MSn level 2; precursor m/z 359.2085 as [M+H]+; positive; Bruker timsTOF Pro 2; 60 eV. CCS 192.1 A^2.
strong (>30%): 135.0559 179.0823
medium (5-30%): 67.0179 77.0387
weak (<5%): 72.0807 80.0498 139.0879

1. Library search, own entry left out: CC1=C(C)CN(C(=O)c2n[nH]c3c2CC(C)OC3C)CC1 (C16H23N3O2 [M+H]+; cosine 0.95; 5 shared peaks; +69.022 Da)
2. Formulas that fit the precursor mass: C12H32ClN6O2P (-0.2 ppm), C19H26N4O3 (+2.0 ppm), C13H31ClN4O5 (+8.2 ppm); 44 CHNOPSFCl formulas within 10 ppm
3. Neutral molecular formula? C19H26N4O3
4. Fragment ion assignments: 179.0823 C9H11N2O2+, 135.0559 C7H7N2O+, 80.0498 C5H6N+, 67.0179 C4H3O+
5. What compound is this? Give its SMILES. CC1Cc2c(C(=O)N(Cc3cc(C4CC4)on3)C(C)C)n[nH]c2C(C)O1
